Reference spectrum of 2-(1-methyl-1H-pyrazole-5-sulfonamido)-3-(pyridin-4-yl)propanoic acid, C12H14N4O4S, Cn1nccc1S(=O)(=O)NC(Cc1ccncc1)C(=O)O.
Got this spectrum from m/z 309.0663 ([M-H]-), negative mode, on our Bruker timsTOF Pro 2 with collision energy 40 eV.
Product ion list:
- Tall [30-100%]: 81.0461 [C4H5N2-]; 145.0077 [C4H5N2O2S-]; 160.0186 [C4H6N3O2S-]
- Medium [5-30%]: 77.9655 [NO2S-]
- Short [0-5%]: 104.0506 [C7H6N-]
